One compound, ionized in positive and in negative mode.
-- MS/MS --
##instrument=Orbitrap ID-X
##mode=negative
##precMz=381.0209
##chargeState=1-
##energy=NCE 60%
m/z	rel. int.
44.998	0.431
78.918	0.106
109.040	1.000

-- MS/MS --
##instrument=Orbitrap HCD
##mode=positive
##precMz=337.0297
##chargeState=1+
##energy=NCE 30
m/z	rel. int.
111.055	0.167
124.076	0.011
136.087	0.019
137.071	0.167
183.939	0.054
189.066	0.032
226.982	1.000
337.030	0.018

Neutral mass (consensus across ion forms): 336.0227 from 381.0209 as [M+HCOO]-; 336.0224 from 337.0297 as [M+H]+
What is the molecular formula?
C13H13BrN4O2
What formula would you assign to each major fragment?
from the [M+H]+ precursor, 226.982 C8H8BrN2O+; 183.939 C6H3BrNO+; 137.071 C7H9N2O+; 111.055 C5H7N2O+
Structure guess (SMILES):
Cc1ccc(=O)n(CCNC(=O)c2cncc(Br)c2)n1
